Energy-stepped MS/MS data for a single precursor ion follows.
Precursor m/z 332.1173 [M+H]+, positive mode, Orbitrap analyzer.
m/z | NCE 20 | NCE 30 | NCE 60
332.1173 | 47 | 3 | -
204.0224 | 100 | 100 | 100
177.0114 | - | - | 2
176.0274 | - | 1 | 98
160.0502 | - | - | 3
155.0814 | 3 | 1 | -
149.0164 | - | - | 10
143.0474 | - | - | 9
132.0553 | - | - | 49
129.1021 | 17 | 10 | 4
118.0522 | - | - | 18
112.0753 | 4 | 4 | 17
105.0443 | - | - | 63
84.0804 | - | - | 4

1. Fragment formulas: 204.0224 C9H6N3OS+, 176.0274 C8H6N3S+, 129.1021 C6H13N2O+, 118.0522 C7H6N2+, 112.0753 C6H10NO+, 105.0443 C6H5N2+
2. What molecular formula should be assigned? C15H17N5O2S
3. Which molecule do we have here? 1-[4-AMINO-3-(PYRIDIN-2-YL)-1,2-THIAZOLE-5-CARBONYL]PIPERIDINE-4-CARBOXAMIDE
4. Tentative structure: c1(N)c(-c2ccccn2)nsc1C(=O)N1CCC(C(N)=O)CC1
